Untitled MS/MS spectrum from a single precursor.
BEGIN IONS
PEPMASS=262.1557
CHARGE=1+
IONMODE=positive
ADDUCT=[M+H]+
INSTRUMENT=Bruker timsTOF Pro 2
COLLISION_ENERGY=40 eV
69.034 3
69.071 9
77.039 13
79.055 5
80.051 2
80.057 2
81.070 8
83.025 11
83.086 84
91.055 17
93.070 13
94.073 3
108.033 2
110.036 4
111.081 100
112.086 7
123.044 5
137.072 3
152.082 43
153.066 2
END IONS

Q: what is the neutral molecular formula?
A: C14H19N3O2
Q: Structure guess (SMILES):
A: CCCc1nc(-c2noc(C3CC3CCC)n2)co1
